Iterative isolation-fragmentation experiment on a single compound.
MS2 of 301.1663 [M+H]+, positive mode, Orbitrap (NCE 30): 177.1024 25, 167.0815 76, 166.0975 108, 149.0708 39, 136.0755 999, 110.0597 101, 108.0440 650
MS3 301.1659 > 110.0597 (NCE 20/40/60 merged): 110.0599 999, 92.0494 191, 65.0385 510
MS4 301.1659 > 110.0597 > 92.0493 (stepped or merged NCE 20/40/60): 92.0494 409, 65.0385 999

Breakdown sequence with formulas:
C16H21N4O2+ -(C10H13N3O)-> C6H8NO+ -(H2O)-> C6H6N+
Question: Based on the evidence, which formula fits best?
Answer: C16H20N4O2
Question: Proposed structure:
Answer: CCOc1ncccc1CNC(=O)c1n[nH]c2c1CCCC2
Question: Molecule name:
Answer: N-[(2-ETHOXYPYRIDIN-3-YL)METHYL]-4,5,6,7-TETRAHYDRO-1H-INDAZOLE-3-CARBOXAMIDE
